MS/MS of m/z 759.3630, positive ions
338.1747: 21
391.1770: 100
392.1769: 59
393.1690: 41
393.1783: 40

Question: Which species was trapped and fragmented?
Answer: [2M+Na]+
Question: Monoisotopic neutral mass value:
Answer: 368.1867
Question: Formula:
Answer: C19H29ClN2O3
Question: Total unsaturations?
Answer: 6
Question: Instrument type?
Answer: Bruker timsTOF Pro 2
Question: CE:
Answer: 40 eV
Question: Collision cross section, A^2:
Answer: 256.4
